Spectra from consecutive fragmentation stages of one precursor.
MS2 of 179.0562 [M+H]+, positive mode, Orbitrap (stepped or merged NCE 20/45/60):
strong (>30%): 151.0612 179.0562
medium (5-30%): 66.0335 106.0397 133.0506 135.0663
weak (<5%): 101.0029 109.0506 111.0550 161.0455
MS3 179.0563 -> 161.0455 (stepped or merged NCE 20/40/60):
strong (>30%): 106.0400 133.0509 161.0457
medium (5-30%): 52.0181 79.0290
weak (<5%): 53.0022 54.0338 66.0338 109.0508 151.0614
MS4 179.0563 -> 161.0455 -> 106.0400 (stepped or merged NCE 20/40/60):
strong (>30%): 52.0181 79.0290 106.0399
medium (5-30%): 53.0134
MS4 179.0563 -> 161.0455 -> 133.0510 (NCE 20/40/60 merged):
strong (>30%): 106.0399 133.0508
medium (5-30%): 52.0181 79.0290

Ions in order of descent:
C7H7N4O2+ -(H2O)-> C7H5N4O+ -(C2HNO)-> C5H4N3+
C7H7N4O2+ -(H2O)-> C7H5N4O+ -(CO)-> C6H5N4+
{"formula": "C7H6N4O2", "smiles": "O=C(O)c1cn2ncnc2nc1C"}
